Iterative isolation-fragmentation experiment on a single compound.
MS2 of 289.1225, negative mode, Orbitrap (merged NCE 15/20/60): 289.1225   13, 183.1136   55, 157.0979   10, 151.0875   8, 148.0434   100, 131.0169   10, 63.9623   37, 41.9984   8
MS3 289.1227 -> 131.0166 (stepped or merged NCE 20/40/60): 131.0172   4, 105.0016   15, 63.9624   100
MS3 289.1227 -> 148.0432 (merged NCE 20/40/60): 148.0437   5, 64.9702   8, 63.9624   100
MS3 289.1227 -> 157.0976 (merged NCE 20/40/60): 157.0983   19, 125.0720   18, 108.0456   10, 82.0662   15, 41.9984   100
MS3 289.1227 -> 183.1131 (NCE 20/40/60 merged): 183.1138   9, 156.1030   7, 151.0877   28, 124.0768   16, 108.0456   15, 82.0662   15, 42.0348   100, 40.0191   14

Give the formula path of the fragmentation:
C12H21N2O4S- -(C7H14N2O2)-> C5H7O2S-
C12H21N2O4S- -(C7H11NO2)-> C5H10NO2S-
C12H21N2O4S- -(C5H8O2S)-> C7H13N2O2-
C12H21N2O4S- -(C3H6O2S)-> C9H15N2O2-
- State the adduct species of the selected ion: [M-H]-
- Molecular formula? C12H22N2O4S
- Tentative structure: COC1(CNC(=O)N2CCS(=O)(=O)CC2C)CCC1
